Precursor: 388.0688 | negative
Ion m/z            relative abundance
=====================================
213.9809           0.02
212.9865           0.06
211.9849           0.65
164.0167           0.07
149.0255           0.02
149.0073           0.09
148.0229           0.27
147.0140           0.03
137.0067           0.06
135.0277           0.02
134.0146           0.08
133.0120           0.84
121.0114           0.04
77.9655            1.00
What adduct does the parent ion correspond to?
[M-H]-
Monoisotopic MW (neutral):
389.0756
Which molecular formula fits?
C19H19NO4S2
Unsaturation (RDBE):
11
Report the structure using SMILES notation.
O=C(O)CCC(Cc1ccccc1)NS(=O)(=O)c1csc2ccccc12
Identified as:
4-(1-benzothiophene-3-sulfonamido)-5-phenylpentanoic acid
Instrument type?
Bruker timsTOF Pro 2
CE:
60 eV
CCS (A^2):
186.9
